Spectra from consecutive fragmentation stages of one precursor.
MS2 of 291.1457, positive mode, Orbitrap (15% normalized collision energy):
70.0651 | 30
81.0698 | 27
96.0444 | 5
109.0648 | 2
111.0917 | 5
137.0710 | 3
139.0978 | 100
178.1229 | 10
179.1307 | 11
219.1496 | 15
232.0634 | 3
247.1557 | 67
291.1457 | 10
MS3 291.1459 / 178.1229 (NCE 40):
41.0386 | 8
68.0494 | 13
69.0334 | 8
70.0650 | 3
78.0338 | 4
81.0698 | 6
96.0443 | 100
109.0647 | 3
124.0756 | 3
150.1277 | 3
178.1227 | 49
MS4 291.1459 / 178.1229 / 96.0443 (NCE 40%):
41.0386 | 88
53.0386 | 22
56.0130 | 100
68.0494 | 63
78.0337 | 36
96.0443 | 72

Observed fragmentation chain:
C14H19N4O3+, minus C3H3N3O2 gives C11H16NO+, minus C6H10 gives C5H6NO+
{"adduct": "[M+H]+", "formula": "C14H18N4O3", "smiles": "OC(=O)c1cn(C2CCN(C(=O)C3CC=CCC3)C2)nn1"}
